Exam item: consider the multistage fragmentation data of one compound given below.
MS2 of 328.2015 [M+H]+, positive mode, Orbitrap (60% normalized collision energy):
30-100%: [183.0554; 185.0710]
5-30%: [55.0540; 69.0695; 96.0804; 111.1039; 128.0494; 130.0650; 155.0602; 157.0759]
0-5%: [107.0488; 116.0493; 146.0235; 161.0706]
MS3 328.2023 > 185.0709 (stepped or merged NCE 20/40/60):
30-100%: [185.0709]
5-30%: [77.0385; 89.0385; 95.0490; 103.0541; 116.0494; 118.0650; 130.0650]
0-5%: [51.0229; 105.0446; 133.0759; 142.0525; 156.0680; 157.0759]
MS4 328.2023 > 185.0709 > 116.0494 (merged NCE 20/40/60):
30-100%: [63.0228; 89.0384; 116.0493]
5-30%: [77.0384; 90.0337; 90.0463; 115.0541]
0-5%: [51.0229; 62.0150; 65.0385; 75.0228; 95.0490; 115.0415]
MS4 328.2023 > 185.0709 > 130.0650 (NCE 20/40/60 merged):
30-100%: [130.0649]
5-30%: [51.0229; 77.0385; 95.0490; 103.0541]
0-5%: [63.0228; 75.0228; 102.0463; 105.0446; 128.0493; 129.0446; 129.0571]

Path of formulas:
C19H26N3O2+ -(C8H17NO)-> C11H9N2O+ -(C2HNO)-> C9H8N+
formula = C19H25N3O2
smiles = COCc1c(C(=O)N2CC(C)CC(C)C2)cnn1-c1ccccc1
